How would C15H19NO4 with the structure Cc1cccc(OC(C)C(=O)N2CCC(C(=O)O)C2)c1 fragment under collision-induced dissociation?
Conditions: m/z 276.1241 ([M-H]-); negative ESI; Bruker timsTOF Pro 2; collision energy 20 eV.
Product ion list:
106.066/0.04 = C7H8N-
107.050/0.11 = C7H7O-
114.055/0.03 = C5H8NO2-
160.113/0.56 = C11H14N-
178.088/0.36 = C10H12NO2-
232.134/0.02 = C14H18NO2-
246.113/0.02 = C14H16NO3-
276.125/1.00 = C15H18NO4-
